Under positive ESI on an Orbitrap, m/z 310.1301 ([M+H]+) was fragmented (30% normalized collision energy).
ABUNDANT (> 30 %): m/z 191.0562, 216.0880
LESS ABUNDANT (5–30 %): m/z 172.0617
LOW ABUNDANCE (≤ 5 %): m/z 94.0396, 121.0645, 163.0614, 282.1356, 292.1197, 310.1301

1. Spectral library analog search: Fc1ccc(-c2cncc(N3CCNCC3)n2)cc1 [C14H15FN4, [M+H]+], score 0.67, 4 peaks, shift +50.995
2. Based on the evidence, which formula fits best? C16H15N5O2
3. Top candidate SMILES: O=C(NCCOc1ccccc1)c1ccc(-n2cccn2)nn1
